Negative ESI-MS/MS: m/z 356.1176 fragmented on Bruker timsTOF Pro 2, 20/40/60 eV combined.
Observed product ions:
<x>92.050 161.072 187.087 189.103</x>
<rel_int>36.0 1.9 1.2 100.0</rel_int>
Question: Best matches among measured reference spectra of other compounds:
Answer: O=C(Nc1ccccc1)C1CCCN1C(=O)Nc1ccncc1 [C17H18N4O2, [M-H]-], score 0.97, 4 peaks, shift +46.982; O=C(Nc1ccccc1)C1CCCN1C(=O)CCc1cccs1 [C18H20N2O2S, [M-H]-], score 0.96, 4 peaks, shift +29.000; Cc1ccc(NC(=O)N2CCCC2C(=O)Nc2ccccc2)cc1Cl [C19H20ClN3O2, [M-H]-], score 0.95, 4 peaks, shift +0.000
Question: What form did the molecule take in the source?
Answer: [M-H]-
Question: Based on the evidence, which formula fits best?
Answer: C19H20ClN3O2
Question: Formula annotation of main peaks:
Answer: 189.103 C11H13N2O-; 92.050 C6H6N-
Question: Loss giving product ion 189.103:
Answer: C8H6ClNO
Question: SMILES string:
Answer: Cc1c(Cl)cccc1NC(=O)N1CCCC1C(=O)Nc1ccccc1
